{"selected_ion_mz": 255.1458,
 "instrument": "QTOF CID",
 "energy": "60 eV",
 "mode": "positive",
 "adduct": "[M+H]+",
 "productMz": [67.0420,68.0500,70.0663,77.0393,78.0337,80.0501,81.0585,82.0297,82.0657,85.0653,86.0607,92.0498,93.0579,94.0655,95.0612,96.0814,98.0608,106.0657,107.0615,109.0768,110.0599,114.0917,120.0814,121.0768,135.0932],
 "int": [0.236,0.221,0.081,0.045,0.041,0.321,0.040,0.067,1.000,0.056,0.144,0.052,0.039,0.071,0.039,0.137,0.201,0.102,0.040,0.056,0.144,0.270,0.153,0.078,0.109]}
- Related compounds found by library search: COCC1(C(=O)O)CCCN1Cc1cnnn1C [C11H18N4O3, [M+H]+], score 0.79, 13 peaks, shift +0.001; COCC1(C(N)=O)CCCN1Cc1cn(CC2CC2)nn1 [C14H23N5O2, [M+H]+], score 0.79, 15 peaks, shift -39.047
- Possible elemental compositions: C8H19FN4O4 (-2.0 ppm), C11H18N4O3 (+2.5 ppm), C10H23ClN2O3 (-4.7 ppm), C6H19ClN8O (+5.9 ppm), C11H21ClF2N2 (+9.4 ppm); 10 CHNOPSFCl formulas within 10 ppm
- Which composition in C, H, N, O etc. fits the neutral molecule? C11H18N4O3
- Best-matching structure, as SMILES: COCC1(C(=O)O)CCCN1Cc1cn(C)nn1
- Record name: 2-(methoxymethyl)-1-[(1-methyl-1H-1,2,3-triazol-4-yl)methyl]pyrrolidine-2-carboxylic acid
